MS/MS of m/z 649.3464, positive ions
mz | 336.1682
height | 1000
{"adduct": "[2M+Na]+", "formula": "C18H23N3O2", "fragments": "336.1682 C18H23N3NaO2+", "instrument": "Bruker timsTOF Pro 2", "collision_energy": "20 eV", "ccs": "249.6"}
